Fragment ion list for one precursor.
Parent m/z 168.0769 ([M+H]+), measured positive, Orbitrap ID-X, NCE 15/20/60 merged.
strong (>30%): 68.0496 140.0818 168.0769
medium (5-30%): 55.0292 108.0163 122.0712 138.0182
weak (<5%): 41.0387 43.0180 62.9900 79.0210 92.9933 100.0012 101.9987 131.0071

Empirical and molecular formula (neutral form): C7H9N3O2. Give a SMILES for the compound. O=C(O)Cc1nc(C2CC2)n[nH]1.
